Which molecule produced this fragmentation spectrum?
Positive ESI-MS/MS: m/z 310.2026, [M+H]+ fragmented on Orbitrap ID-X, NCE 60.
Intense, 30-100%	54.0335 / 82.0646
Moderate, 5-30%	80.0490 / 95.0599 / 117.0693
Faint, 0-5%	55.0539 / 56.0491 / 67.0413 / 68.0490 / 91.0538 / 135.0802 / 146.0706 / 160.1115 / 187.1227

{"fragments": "95.0599 C5H7N2+; 82.0646 C5H8N+; 80.0490 C5H6N+; 55.0539 C4H7+; 54.0335 C3H4N+", "formula": "C18H23N5", "rdbe": "10", "smiles": "CC(C)c1nc2ccccc2n1C1CN(CCn2cccn2)C1"}
